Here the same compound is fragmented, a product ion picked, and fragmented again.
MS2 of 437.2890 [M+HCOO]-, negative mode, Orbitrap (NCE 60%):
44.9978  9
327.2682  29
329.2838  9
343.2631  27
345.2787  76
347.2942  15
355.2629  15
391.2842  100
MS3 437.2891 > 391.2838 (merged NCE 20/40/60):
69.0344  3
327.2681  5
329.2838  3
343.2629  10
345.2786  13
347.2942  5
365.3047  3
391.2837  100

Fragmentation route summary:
C25H41O6- -(CH2O2)-> C24H39O4-
Which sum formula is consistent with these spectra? C24H40O4
Biosynthetic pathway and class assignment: Terpenoids / Steroids / Cholane steroids
Best-matching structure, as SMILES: CC(CCC(=O)O)C1CCC2C3CCC4CC(O)CCC4(C)C3CC(O)C12C
Which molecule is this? Deoxycholic acid
